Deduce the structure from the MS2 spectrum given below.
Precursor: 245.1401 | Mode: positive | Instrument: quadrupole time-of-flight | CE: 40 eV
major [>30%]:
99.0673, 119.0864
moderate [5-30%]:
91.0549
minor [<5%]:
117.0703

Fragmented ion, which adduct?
[M+H]+
Neutral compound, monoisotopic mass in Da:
244.1324
m/z 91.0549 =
C7H7+
Diagnostic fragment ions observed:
91.0549 = benzyl/tropylium
What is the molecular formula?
C13H16N4O
What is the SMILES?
Cc1ccc(C)c(CC(=O)Nc2nncn2C)c1
